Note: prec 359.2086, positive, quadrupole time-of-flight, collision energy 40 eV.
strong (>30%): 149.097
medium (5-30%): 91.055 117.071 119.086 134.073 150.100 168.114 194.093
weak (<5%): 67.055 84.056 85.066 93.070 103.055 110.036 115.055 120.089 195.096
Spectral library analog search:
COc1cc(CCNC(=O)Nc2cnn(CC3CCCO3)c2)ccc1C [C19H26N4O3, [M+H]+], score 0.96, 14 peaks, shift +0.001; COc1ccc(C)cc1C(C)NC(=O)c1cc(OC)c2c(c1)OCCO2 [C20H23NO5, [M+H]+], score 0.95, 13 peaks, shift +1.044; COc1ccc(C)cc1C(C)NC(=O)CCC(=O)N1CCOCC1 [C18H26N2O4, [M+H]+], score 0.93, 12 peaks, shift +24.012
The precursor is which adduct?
[M+H]+
Formula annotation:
C19H26N4O3
Notes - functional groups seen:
methoxy, urea, benzene ring, pyrazole
Structural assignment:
O1CCCC1Cn1cc(NC(=O)NCCc2cc(C)ccc2OC)cn1
